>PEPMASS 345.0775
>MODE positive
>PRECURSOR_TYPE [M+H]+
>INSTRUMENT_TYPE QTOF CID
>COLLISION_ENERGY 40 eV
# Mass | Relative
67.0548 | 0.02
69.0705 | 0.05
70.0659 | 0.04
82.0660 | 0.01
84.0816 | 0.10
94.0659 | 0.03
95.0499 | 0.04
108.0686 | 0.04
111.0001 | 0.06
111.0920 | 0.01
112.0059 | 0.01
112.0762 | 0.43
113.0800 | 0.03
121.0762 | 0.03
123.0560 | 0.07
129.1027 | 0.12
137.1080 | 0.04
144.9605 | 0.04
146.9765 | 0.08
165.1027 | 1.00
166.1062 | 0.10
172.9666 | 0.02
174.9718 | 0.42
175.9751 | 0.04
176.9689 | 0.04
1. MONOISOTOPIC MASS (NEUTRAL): 344.0694
2. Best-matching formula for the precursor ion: C15H19Cl2N2O3+
3. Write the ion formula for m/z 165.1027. C9H13N2O+
4. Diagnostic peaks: 84.0816 = tetrahydropyridinium (piperidine type)
5. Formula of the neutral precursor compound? C15H18Cl2N2O3
6. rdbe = 7
7. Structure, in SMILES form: O=C(CCOc1cc(Cl)ccc1Cl)NCC1CCCC(=O)N1
